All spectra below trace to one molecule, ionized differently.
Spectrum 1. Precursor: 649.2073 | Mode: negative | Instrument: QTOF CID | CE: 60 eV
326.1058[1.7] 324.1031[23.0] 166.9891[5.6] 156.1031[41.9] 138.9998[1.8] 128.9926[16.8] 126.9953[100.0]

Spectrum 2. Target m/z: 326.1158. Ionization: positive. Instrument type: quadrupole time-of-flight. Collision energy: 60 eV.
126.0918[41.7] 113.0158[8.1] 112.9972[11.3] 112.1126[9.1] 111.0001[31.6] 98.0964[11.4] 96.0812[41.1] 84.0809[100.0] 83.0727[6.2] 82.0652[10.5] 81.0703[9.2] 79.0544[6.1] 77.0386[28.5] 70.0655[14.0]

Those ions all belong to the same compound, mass 325.1073 from 649.2073 as [2M-H]-, 325.1085 from 326.1158 as [M+H]+.
1. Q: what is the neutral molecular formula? C16H20ClNO4
2. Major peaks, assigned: from the [M+H]+ precursor, 126.0918 C7H12NO+, 111.0001 C6H4Cl+, 96.0812 C6H10N+, 84.0809 C5H10N+, 77.0386 C6H5+
3. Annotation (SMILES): O=C(O)CCC1CCCN(C(=O)COc2ccccc2Cl)C1
